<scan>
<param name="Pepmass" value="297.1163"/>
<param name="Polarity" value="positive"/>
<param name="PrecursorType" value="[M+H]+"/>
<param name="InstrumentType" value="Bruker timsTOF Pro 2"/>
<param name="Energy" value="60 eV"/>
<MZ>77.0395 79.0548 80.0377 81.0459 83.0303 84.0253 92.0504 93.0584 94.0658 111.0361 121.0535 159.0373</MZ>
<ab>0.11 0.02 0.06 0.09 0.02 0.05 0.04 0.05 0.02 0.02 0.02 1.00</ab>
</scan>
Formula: C13H14F2N4O2
Groups: amide, alcohol, pyridine, pyrazole
Smiles: Cn1nc(C(=O)NCc2cccc(CO)n2)cc1C(F)F
